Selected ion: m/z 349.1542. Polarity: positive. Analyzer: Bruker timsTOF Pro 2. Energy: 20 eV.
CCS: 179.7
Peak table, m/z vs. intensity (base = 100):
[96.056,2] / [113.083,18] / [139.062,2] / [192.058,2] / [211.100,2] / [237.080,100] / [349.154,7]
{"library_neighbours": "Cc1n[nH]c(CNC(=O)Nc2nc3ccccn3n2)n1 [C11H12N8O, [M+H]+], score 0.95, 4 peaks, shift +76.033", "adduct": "[M+H]+", "neutral_mass": "348.1465", "candidate_formulas": "C18H24ClF3O (+0.4 ppm), C16H21ClN6O (+1.1 ppm), C14H20N8OS (-3.3 ppm), C13H27ClF2N2O2S (+5.6 ppm), C14H28F3O2PS (-8.8 ppm); 66 CHNOPSFCl formulas within 10 ppm", "formula": "C16H21ClN6O", "fragments": "237.080 C12H14ClN2O+; 113.083 C4H9N4+", "groups": "aniline nitrogen, urea, benzene ring, pyrrolidine, aryl chloride", "smiles": "Cc1n[nH]c(CNC(=O)NCC2CCN(c3ccccc3Cl)C2)n1"}
